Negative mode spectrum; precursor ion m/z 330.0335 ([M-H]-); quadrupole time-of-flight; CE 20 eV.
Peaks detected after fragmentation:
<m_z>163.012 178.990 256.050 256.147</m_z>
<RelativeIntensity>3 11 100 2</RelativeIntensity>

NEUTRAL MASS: 331.0402
PRECURSOR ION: C13H8F4N3OS-
FRAGMENTS: 178.990 C5H2F3N2S-
FORMULA: C13H9F4N3OS
RDBE: 9
GROUPS: amide; thioether; benzene ring; pyrimidine; trifluoromethyl; aryl fluoride
SMILES: O=C(CSc1nccc(C(F)(F)F)n1)Nc1cccc(F)c1
